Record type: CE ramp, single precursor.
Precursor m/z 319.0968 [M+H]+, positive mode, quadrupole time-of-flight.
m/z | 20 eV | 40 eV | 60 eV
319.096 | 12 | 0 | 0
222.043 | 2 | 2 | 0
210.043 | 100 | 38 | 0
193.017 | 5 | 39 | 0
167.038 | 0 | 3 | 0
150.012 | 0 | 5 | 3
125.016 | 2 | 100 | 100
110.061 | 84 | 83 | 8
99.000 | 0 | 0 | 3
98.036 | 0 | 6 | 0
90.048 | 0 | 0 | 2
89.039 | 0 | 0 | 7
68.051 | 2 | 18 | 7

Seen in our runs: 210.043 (C9H9ClN3O+) tops the low-energy scan, 125.016 (C7H6Cl+) tops the high-energy scan.
FRAGMENTS: 210.043 C9H9ClN3O+, 193.017 C9H6ClN2O+, 125.016 C7H6Cl+, 110.061 C6H8NO+, 68.051 C4H6N+
FORMULA: C15H15ClN4O2
SMILES: Cc1noc(C)c1CNc1nnc(Cc2ccccc2Cl)o1
NAME: 5-[(2-chlorophenyl)methyl]-N-[(3,5-dimethyl-1,2-oxazol-4-yl)methyl]-1,3,4-oxadiazol-2-amine
